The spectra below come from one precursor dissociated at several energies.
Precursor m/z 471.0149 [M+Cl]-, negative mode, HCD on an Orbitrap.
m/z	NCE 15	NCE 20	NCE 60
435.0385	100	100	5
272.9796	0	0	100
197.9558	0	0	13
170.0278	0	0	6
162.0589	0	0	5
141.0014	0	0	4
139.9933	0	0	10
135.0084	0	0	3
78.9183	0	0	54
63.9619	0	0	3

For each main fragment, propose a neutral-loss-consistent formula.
435.0385 C19H20BrN2O3S-; 197.9558 C7H5BrNO-; 78.9183 Br-
Best-fit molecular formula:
C19H21BrN2O3S
Suggested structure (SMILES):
C(=O)(Nc1cccc(Br)c1)c1ccc(S(=O)(=O)N(C)C2CCCC2)cc1
